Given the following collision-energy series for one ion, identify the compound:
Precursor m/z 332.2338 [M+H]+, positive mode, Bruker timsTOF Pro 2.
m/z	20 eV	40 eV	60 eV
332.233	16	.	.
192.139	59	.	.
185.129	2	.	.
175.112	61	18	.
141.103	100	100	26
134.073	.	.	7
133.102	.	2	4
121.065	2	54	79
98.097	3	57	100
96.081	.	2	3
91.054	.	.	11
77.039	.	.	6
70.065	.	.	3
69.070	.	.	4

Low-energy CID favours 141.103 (C7H13N2O+), whereas high-energy CID favours 98.097 (C6H12N+).
1. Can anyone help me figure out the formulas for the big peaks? 192.139 C12H18NO+, 175.112 C12H15O+, 141.103 C7H13N2O+, 121.065 C8H9O+, 98.097 C6H12N+, 91.054 C7H7+
2. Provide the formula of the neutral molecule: C19H29N3O2
3. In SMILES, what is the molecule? COc1ccc(C2(CNC(=O)NCC3CCNCC3)CCC2)cc1
